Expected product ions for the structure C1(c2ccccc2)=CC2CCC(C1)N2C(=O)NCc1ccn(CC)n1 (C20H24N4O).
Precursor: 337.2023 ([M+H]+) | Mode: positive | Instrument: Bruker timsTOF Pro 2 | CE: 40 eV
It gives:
m/z (Th)   INTENSITY
---------------------
81.046     145
91.055     999
105.070    65
109.077    926
128.063    43
129.070    75
141.071    146
143.086    45
154.079    64
167.086    34
169.102    201
186.129    104
CCS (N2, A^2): 185.5
